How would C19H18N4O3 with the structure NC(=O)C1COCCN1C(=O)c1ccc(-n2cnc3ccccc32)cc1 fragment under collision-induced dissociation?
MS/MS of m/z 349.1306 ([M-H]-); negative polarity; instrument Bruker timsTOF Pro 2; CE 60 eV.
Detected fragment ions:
117.0472 | 1.000 <C7H5N2-> / 193.0751 | 0.104 / 193.0875 | 0.055
